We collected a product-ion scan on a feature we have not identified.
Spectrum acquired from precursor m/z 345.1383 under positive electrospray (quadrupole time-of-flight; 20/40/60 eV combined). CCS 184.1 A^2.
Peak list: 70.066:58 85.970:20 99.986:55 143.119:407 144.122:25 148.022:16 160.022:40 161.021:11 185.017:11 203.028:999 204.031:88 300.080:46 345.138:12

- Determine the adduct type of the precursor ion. [M+H]+
- Predicted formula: C17H20N4O2S
- Elucidated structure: CN(C)C(=O)C1CCCN1C(=O)Nc1cc(-c2ccccc2)ns1
